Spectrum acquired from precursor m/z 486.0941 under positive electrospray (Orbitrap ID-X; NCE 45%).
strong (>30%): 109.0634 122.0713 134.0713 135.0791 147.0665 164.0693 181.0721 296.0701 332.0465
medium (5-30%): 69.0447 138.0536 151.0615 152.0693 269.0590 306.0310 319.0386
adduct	[M+H]+
neutral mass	485.0882
formula	C20H17Cl2N9O2
fragments	181.0721 C7H9N4O2+; 135.0791 C7H9N3+; 134.0713 C7H8N3+
rdbe	16
class	Diazines / Pyrimidines and pyrimidine derivatives
smiles	Nc1nc(NCCNc2ncc(-n3ccnc3)c(-c3ccc(Cl)cc3Cl)n2)ccc1[N+](=O)[O-]
